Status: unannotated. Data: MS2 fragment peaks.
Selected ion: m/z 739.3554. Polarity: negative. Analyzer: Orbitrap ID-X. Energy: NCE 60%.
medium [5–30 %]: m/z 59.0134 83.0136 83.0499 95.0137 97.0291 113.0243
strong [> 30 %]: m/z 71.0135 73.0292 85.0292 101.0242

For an [M+HCOO]- ion, the uncharged species has mass 739.3554 - 44.9982 = 694.3572 Da.
Got 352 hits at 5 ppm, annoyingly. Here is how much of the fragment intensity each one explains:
C29H54N6O11S +0.1 ppm, 100%
C37H58O8S2 -0.2 ppm, 100%
C47H51O3P -0.6 ppm, 100%
C33H55FO14 -0.6 ppm, 100%
C36H54O13 +1.1 ppm, 100%
Candidate C36H54O13 preferred (+1.1 ppm, RDBE 10); candidates such as C37H58O8S2 achieve the same coverage only with more heteroatom kinds.
Breaking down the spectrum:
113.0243 C5H5O3-, loss of C32H50O12; hexuronic-acid or hexose ring fragment
101.0242 C4H5O3-, loss of C33H50O12
85.0292 C4H5O2-, loss of C33H50O13
83.0499 C5H7O-, loss of C32H48O14
73.0292 C3H5O2-, loss of C34H50O13
71.0135 C3H3O2-, loss of C34H52O13
59.0134 C2H3O2-, loss of C35H52O13; acetate or sugar cross-ring ion
Fragments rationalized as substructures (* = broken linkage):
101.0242 *C(O)C(O)C(*)CO
85.0292 *C1=CC(=O)OC1
73.0292 *C(O)C(*)CO
71.0135 *C(O)C(*)CO
Compound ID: Boivinide c; molecular formula C36H54O13; SMILES COC1CC(OC2CCC3(C=O)C(CCC4C3CCC3(C)C(C5=CC(=O)OC5)CCC43O)C2)OC(C)C1OC1OC(CO)C(O)C(O)C1O
Biosynthetic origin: Terpenoids / Steroids / Cardenolides
Anyone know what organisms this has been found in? Strophanthus boivinii
